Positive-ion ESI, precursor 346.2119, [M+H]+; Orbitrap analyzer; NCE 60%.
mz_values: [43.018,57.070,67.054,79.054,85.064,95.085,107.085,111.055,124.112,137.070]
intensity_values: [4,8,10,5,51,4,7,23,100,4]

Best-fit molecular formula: C19H27N3O3
Proposed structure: Cc1cnc(OCC23CCCC2CN(C(=O)C2CCCCO2)C3)nc1
